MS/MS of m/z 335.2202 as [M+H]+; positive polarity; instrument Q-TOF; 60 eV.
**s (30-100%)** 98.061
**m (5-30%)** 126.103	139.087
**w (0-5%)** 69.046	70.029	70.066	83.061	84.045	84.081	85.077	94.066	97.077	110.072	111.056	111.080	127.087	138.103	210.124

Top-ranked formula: C16H26N6O2. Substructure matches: tertiary amine, morpholine. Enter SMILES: CC(C)c1nnc(C2CN(Cc3nnc(C(C)C)n3C)CCO2)o1.
